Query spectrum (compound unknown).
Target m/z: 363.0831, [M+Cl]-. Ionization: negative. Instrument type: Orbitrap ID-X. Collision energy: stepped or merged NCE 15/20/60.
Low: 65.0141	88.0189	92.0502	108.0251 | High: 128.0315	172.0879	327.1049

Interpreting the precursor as [M+Cl]- gives M = 363.0831 - 34.9694, i.e. 328.1137 Da.
Filtering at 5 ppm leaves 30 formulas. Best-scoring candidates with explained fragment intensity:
C17H14F2N4O +0.4 ppm, 100%
C9H16ClF3N8 -0.5 ppm, 99%
C11H16N6O6 +1.7 ppm, 100%
C9H18F2N6O3S +2.4 ppm, 99%
C20H13FN4 +3.9 ppm, 76%
Coverage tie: C17H14F2N4O and C11H16N6O6. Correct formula C17H14F2N4O, mass error +0.4 ppm, RDBE 12.
With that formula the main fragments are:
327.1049 C17H13F2N4O-, loss of hydrogen chloride (ClH)
172.0879 C10H10N3-, loss of C7H4ClF2NO
128.0315 C6H4F2N-, loss of C11H10ClN3O
Which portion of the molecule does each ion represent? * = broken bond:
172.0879 *Nc1cc(C)nn1-c1ccccc1
128.0315 *Nc1ccc(F)c(F)c1
Molecule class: Organoheterocyclic compounds > Azoles > Pyrazoles
Final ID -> Cc1cc(NC(=O)Nc2ccc(F)c(F)c2)n(-c2ccccc2)n1 | C17H14F2N4O
